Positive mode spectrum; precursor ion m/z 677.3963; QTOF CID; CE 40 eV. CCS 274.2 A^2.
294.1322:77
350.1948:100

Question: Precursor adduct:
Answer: [2M+Na]+
Question: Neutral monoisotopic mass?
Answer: 327.2046
Question: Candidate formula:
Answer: C17H29NO5
Question: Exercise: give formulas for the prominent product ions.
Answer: 350.1948 C17H29NNaO5+, 294.1322 C13H21NNaO5+
Question: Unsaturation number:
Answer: 4
Question: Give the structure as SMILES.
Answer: CC1CCC(C(=O)OC(C)(C)C)C(C)N1C(=O)C1COCCO1
Question: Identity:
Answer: rac-tert-butyl (2R,3R,6S)-1-(1,4-dioxane-2-carbonyl)-2,6-dimethylpiperidine-3-carboxylate
